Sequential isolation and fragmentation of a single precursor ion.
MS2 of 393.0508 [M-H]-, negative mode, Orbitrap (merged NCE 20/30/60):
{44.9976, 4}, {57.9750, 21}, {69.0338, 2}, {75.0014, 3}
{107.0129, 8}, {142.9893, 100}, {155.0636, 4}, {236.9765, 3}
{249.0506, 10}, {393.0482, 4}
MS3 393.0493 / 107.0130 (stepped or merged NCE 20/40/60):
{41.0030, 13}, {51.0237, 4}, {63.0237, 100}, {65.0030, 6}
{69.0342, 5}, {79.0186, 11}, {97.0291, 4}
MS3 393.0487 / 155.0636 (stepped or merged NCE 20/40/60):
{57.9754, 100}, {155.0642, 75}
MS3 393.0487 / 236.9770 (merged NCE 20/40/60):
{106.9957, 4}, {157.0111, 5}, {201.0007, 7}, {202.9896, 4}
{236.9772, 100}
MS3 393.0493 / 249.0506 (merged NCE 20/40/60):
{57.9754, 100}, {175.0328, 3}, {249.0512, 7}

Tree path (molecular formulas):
C18H18ClN2O2S2-, minus C12H15ClN2S2 gives C6H3O2-
C18H18ClN2O2S2-, minus C7H12N2S gives C11H6ClO2S-
- State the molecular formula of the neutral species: C18H19ClN2O2S2
- Deduced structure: CC1(C)CC2(CC(c3cccs3)c3cc(Cl)c(O)cc3O2)NC(=S)N1
